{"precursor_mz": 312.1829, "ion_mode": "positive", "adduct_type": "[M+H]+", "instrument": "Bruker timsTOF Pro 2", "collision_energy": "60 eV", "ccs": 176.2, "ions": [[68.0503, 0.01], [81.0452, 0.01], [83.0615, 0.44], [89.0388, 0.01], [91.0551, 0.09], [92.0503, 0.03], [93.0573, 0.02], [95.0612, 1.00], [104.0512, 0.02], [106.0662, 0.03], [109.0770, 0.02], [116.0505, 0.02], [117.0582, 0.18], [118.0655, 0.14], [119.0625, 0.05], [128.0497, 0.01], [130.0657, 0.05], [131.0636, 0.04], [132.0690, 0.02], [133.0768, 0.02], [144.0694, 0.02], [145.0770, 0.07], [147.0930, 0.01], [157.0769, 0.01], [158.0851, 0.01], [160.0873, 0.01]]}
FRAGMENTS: 145.0770 C9H9N2+; 130.0657 C9H8N+; 119.0625 C7H7N2+; 118.0655 C8H8N+; 117.0582 C8H7N+; 95.0612 C5H7N2+; 92.0503 C6H6N+; 83.0615 C4H7N2+
FORMULA: C17H21N5O
RDBE: 10
SMILES: n1cccc(C2C(NCc3cncn3C)CC(=O)N2C2CC2)c1
NAME: (4R,5S)-1-cyclopropyl-4-{[(1-methyl-1H-imidazol-5-yl)methyl]amino}-5-(pyridin-3-yl)pyrrolidin-2-one
